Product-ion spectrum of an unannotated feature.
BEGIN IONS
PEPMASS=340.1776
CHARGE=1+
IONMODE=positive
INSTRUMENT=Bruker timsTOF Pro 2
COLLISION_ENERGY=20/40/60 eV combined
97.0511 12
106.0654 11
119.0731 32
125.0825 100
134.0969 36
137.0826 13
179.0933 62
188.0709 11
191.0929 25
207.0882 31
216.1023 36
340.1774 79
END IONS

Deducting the [M+H]+ adduct from the precursor gives 340.1776 - 1.0073 = 339.1703 Da.
Elemental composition C18H21N5O2 (+2.4 ppm, RDBE 11), picked from 33 formulas within 10 ppm.
MS2 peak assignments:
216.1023 C13H14NO2+, loss of C5H8N4
179.0933 C8H11N4O+, loss of C10H11NO
134.0969 C9H12N+, loss of C9H10N4O2
125.0825 C5H9N4+, loss of C13H13NO2
119.0731 C8H9N+, loss of C10H13N4O2
Structural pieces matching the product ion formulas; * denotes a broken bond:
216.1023 *C(=O)C1CC(=O)N(c2ccccc2CC)C1
134.0969 *CN(*)c1ccccc1CC
125.0825 *N1CCCn2ncnc21
119.0731 *N(*)c1ccccc1CC
All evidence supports C18H21N5O2 with the connectivity CCc1ccccc1N1CC(C(=O)N2CCCn3ncnc32)CC1=O.
